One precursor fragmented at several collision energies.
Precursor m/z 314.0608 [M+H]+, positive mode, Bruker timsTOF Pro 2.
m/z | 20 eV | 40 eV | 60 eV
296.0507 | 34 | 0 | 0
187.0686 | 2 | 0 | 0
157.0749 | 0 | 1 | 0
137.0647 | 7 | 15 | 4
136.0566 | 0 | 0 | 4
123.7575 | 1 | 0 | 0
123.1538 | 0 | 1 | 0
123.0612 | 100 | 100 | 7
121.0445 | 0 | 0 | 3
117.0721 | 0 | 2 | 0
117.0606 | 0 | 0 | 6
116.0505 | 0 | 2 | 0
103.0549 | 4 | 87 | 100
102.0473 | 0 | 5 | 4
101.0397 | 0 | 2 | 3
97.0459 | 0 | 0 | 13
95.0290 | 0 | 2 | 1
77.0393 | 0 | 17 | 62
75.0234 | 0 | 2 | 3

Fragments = 296.0507 C12H11FN3O3S+; 123.0612 C8H8F+; 97.0459 C6H6F+
Formula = C12H12FN3O4S
Smiles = O=C(O)c1cn[nH]c1S(=O)(=O)NCCc1ccccc1F
